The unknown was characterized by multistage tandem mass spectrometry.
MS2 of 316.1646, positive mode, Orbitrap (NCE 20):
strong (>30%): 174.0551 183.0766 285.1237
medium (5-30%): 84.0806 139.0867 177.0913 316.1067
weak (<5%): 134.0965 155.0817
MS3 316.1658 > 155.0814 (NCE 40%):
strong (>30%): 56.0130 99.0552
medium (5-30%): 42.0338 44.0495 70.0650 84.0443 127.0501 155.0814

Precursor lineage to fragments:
C17H22N3O3+ -(C10H11NO)-> C7H11N2O2+
Adduct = [M+H]+
Formula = C17H21N3O3
Smiles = CNC(=O)C1CCCCN1C(=O)CCc1nc2ccccc2o1
